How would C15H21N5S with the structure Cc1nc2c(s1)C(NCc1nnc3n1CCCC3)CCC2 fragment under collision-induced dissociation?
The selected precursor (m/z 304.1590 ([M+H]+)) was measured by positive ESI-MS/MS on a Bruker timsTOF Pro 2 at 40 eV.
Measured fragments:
- High, above 30% of base peak: 111.026 [C6H7S+] / 124.087 [C6H10N3+] / 136.087 [C7H10N3+] / 152.053 [C8H10NS+] / 153.114 [C7H13N4+]
- Low, below 5%: 77.039 / 82.065 [C5H8N+] / 118.067 / 137.085 / 153.062 [C8H11NS+] / 173.072
